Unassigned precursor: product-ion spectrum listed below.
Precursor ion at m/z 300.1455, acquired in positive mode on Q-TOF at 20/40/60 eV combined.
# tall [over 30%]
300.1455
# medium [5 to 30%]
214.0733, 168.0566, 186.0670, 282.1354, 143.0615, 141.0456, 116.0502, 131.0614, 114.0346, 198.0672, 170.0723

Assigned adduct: [M+H]+. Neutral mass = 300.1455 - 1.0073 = 299.1382 Da.
We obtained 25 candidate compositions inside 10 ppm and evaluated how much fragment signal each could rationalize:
C15H17N5O2 0.0 ppm, 100%
C7H19ClFN9O -1.0 ppm, 60%
C8H22N5O5P +7.9 ppm, 50%
C13H16F3N5 +8.2 ppm, 64%
m/z 282.1354: C15H16N5O+ (C15H17N5O2); unassigned (C13H16F3N5).
Fragments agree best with C15H17N5O2, which has 10 rings plus double bonds and a 0.0 ppm error.
Annotated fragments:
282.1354 C15H16N5O+, loss of water (H2O)
214.0733 C10H8N5O+, loss of C5H10O
Structural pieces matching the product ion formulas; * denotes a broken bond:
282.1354 *C(Cn1cnc2c(nnn2-c2ccccc2)c1=O)C(C)C
214.0733 *n1cnc2c(nnn2-c2ccccc2)c1=O
Structure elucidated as CC(C)C(O)Cn1cnc2c(nnn2-c2ccccc2)c1=O; its formula is C15H17N5O2.
